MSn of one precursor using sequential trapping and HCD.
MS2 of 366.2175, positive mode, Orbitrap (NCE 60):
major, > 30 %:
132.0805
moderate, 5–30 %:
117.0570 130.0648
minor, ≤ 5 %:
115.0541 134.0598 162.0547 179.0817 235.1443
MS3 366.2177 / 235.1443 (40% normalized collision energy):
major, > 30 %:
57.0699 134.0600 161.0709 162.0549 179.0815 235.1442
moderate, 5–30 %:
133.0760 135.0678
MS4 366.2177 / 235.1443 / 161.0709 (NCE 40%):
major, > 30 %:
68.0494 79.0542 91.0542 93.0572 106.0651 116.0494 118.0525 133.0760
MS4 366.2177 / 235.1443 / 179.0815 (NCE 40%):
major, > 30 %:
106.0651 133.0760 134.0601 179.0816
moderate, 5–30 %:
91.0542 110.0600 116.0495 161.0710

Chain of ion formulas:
C22H28N3O2+, minus C9H9N gives C13H19N2O2+, minus C4H10O gives C9H9N2O+
C22H28N3O2+, minus C9H9N gives C13H19N2O2+, minus C4H8 gives C9H11N2O2+
{"adduct": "[M+H]+", "formula": "C22H27N3O2", "smiles": "CC(C)CN(C(=O)c1cc(C2CC2)[nH]c(=O)c1)C1CCCc2cccnc21"}
